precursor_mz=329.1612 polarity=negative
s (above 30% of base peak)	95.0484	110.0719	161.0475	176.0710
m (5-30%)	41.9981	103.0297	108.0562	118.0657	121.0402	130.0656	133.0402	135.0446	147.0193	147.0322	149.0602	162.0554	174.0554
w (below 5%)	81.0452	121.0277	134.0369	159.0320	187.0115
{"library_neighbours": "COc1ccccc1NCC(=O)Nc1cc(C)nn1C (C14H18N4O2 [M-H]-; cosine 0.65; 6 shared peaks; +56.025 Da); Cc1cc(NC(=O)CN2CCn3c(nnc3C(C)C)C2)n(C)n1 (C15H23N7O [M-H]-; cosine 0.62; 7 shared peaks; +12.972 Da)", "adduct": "[M-H]-", "neutral_mass": "330.1692", "candidate_formulas": "C11H23N8O2P (+1.0 ppm), C13H27FO8 (-1.6 ppm), C17H22N4O3 (-2.2 ppm), C14H28F2O4S (+2.5 ppm), C10H22N10OS (-4.2 ppm); 21 CHNOPSFCl formulas within 5 ppm", "formula": "C17H22N4O3", "diagnostic_ions": "41.9981 = cyanate", "groups": "methoxy; urea; benzene ring; pyrazole", "smiles": "COc1cc2c(cc1OC)CN(C(=O)Nc1cc(C)nn1C)CC2", "instrument": "Orbitrap ID-X", "collision_energy": "NCE 60"}
